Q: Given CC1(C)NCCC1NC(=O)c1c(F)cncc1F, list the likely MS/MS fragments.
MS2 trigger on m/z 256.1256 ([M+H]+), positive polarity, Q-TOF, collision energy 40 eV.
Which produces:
79.0544 [6] "C6H7+"
81.0701 [7] "C6H9+"
98.0967 [8] "C6H12N+"
114.0155 [9] "C5H2F2N+"
116.0312 [2] "C5H4F2N+"
142.0106 [100] "C6H2F2NO+"
159.0373 [14] "C6H5F2N2O+"
179.0991 [10]
211.0689 [11] "C10H9F2N2O+"
239.0997 [4] "C12H13F2N2O+"
